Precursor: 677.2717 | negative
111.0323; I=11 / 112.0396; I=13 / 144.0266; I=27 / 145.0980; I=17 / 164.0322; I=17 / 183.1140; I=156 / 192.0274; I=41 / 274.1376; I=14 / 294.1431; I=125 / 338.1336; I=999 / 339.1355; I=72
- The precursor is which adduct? [2M-H]-
- Suggest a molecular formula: C13H20F3N3O4
- Give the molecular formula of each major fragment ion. 338.1336 C13H19F3N3O4-, 294.1431 C12H19F3N3O2-, 183.1140 C9H15N2O2-
- Identify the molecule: 2-{N-[2-(dimethylamino)ethyl]-1-[5-oxo-1-(2,2,2-trifluoroethyl)pyrrolidin-3-yl]formamido}acetic acid
- What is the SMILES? CN(C)CCN(CC(=O)O)C(=O)C1CC(=O)N(CC(F)(F)F)C1
- Which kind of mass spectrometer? Bruker timsTOF Pro 2
- Energy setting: stepped 20/40/60 eV
- CCS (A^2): 248.7
